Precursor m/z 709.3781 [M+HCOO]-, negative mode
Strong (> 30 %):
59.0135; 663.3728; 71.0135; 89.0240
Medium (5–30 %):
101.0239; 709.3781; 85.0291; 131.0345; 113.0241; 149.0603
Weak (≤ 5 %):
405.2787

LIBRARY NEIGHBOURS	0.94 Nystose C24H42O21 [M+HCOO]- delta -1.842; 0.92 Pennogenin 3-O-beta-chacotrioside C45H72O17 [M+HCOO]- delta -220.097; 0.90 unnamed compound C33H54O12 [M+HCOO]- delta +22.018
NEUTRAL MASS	664.3823
FORMULA	C36H56O11
PRECURSOR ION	C37H57O13-
CLASS	Prenol lipids / Triterpenoids
NP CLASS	Terpenoids / Triterpenoids / Oleanane triterpenoids
SMILES	COC(=O)C1(C)CCC2(C(=O)O)CCC3(C)C(=CCC4C5(C)CC(O)C(OC6OCC(O)C(O)C6O)C(C)(CO)C5CCC43C)C2C1
NAME	Esculentoside B
INSTRUMENT	Orbitrap ID-X
COLLISION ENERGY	merged NCE 15/20/60
